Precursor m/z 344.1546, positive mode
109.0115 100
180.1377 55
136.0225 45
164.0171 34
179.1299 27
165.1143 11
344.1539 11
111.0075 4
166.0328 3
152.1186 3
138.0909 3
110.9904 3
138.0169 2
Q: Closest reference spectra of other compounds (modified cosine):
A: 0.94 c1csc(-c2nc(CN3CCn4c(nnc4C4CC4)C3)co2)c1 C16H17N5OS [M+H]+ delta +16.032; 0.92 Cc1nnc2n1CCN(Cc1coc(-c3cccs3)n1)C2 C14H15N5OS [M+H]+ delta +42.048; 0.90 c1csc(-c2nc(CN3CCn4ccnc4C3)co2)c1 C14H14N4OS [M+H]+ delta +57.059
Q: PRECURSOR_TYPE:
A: [M+H]+
Q: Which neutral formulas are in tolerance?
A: C11H20F3N5O4 (+1.7 ppm), C17H21N5OS (+1.9 ppm), C13H26FNO6S (+2.4 ppm), C15H23FN3O3P (+3.5 ppm); 48 CHNOPSFCl formulas within 10 ppm
Q: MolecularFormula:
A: C17H21N5OS
Q: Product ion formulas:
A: 179.1299 C9H15N4+; 164.0171 C8H6NOS+; 136.0225 C7H6NS+
Q: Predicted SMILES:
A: CC(C)(C)c1nnc2n1CCN(Cc1coc(-c3cccs3)n1)C2
Q: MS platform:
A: Bruker timsTOF Pro 2
Q: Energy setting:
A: 40 eV
Q: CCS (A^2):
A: 173.0
